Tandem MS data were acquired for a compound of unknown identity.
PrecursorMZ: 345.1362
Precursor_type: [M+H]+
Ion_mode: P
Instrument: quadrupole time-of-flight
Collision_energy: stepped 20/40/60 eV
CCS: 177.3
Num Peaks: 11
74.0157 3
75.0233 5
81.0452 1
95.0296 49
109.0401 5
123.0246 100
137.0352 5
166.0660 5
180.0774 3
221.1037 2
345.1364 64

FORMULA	C17H17FN4O3
SMILES	COc1ccc(C(=O)N2CCN(C(=O)c3cccc(F)c3)CC2)nn1
NAME	3-[4-(3-fluorobenzoyl)piperazine-1-carbonyl]-6-methoxypyridazine
